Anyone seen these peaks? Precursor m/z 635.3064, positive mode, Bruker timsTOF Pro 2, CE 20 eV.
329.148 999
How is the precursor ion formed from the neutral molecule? [2M+Na]+
Determine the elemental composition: C16H22N2O4
